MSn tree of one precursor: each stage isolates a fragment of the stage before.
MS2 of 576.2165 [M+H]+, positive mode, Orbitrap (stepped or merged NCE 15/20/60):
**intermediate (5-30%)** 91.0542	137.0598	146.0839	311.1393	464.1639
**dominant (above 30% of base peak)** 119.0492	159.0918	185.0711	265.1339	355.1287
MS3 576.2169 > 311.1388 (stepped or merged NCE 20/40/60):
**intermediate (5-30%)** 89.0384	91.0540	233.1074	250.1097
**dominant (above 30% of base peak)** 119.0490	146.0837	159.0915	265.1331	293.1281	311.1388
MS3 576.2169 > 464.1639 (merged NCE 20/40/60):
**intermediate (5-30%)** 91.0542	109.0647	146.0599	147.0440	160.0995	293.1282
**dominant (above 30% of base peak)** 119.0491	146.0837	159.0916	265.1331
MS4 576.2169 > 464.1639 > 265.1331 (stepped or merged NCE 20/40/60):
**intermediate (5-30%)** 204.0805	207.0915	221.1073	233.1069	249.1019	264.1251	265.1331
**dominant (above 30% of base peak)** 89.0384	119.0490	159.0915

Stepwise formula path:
C31H34N3O6S+ -(C13H15NO3S)-> C18H19N2O3+
C31H34N3O6S+ -(C6H8O2)-> C25H26N3O4S+ -(C8H9NO3S)-> C17H17N2O+
{"formula": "C31H33N3O6S", "class": "Benzenesulfonamides", "name": "zafirlukast", "smiles": "COc1cc(C(=O)NS(=O)(=O)c2ccccc2C)ccc1Cc1cn(C)c2ccc(NC(=O)OC3CCCC3)cc12"}
